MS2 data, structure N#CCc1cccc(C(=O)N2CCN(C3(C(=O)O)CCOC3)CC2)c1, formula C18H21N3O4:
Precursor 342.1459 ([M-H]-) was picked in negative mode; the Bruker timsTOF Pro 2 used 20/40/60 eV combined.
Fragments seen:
82.0652 0.041 "C5H8N-" | 115.0429 0.033 "C8H5N-" | 116.0506 0.072 "C8H6N-" | 185.0713 0.077 "C11H9N2O-" | 268.1455 0.981 "C16H18N3O-" | 280.1459 0.106 "C17H18N3O-" | 298.1569 0.058 "C17H20N3O2-" | 342.1456 1.000 "C18H20N3O4-"
Ion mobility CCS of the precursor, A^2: 202.8
